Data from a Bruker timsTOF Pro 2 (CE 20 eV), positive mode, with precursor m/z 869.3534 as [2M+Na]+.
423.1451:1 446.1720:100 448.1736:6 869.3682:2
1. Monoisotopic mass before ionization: 423.1828
2. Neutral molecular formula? C20H29N3O5S
3. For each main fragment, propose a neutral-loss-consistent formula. 446.1720 C20H29N3NaO5S+
